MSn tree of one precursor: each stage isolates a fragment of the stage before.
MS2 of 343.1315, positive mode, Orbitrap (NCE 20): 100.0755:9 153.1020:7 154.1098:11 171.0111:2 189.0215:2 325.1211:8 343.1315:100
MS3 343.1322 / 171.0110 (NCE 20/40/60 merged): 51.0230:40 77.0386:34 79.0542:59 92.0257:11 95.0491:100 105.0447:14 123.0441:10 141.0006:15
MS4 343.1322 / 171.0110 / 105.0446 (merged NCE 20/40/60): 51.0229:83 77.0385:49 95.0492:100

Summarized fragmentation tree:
C15H23N2O5S+, minus C8H16N2O2 gives C7H7O3S+
{"adduct": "[M+H]+", "formula": "C15H22N2O5S", "smiles": "COc1ccccc1S(=O)(=O)N1CC(O)C(N2CCOCC2)C1", "name": "rac-(3R,4R)-1-(2-methoxybenzenesulfonyl)-4-(morpholin-4-yl)pyrrolidin-3-ol"}
